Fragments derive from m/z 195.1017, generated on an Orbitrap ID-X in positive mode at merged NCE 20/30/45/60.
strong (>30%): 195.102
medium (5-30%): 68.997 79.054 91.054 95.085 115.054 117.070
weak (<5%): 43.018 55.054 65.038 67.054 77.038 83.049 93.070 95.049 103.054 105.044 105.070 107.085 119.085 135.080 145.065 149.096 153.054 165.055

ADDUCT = [M+H]+
FORMULA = C11H14O3
NAME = 5-[(E)-but-1-enyl]-4-methoxy-6-methylpyran-2-one
SMILES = CCC=Cc1c(OC)cc(=O)oc1C
